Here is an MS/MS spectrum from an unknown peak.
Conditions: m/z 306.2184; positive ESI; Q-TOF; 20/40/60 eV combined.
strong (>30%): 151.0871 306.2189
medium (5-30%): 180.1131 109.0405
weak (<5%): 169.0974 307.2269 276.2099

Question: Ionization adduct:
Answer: [M+H-H2O]+
Question: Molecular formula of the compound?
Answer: C17H29N3O3
Question: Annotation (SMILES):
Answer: C(=O)(NCC(C)(C)C1(O)CCOCC1)c1cc(C)n(C(C)C)n1
